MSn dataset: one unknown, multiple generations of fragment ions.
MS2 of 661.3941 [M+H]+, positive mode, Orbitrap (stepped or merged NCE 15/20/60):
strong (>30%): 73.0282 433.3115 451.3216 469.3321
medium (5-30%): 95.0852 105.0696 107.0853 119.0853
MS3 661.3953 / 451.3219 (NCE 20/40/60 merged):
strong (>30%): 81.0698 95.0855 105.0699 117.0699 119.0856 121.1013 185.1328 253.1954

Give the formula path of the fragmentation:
C37H57O10+, minus C7H14O7 gives C30H43O3+
Formula	C37H56O10
Np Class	Terpenoids / Triterpenoids
Name	26-Deoxyactein
Smiles	CC(=O)OC1CC23CC24CCC(OC2OCC(O)C(O)C2O)C(C)(C)C4CCC3C2(C)CC3OC4(CC(C)C3C12C)OCC1(C)OC14
